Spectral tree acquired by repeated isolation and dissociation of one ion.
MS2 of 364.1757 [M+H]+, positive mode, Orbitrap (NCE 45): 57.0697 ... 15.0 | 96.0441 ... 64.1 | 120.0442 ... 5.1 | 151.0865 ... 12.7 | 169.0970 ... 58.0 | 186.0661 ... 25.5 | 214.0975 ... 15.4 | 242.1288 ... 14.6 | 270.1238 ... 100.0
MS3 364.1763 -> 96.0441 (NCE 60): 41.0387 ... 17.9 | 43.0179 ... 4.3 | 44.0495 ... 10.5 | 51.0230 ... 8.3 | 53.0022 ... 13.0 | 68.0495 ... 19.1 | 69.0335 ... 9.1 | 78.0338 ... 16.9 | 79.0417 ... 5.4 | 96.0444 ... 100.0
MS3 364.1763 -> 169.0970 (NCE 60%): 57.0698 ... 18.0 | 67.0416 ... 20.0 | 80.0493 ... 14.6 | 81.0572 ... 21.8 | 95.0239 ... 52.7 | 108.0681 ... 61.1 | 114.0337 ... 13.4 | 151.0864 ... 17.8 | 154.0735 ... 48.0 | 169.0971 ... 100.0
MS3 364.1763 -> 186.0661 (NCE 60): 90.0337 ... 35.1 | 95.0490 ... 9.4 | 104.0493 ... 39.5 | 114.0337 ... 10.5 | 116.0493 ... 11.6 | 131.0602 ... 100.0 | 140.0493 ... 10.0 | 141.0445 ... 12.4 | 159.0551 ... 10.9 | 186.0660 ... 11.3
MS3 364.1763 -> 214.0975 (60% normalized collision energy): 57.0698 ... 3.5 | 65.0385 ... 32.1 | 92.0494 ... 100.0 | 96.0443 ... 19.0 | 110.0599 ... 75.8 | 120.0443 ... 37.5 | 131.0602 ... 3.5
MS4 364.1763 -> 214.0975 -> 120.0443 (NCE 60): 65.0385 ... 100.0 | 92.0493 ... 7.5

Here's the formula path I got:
C20H22N5O2+ -(C10H14N2O)-> C10H8N3O+
C20H22N5O2+ -(C8H10N2O)-> C12H12N3O+ -(C5H6N2)-> C7H6NO+
{"formula": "C20H21N5O2", "smiles": "CC(C)(C)c1cc(C(=O)Nc2cccc(C(=O)Nc3ccncc3)c2)n[nH]1"}
